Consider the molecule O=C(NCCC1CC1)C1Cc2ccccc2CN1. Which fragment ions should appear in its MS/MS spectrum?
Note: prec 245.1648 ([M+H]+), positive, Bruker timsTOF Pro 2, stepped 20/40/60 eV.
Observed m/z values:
{132.082, 100} [C9H10N+]
{130.066, 51} [C9H8N+]
{117.058, 11} [C8H7N+]
{115.055, 7} [C9H7+]
{105.070, 6} [C8H9+]
{245.165, 5} [C15H21N2O+]
{103.055, 5} [C8H7+]
{114.092, 3} [C6H12NO+]
{77.039, 3} [C6H5+]
CCS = 162.7
